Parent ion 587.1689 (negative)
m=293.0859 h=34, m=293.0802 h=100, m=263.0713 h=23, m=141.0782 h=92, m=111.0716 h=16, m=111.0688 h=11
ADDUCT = [2M-H]-
FORMULA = C13H15ClN4O2
SMILES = n1c(C(CO)NC(=O)Cc2ccc(Cl)cc2)n[nH]c1C
INSTRUMENT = Bruker timsTOF Pro 2
COLLISION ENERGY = stepped 20/40/60 eV
CCS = 229.5
